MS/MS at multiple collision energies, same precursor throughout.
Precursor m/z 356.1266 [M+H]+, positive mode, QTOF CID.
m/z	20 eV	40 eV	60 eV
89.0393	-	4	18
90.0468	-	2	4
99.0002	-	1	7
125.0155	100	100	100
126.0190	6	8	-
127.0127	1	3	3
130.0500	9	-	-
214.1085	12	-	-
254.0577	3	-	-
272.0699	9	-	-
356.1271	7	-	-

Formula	C17H22ClNO5
Smiles	O=C(O)CCN(C(=O)COCc1ccccc1Cl)C1CCOCC1
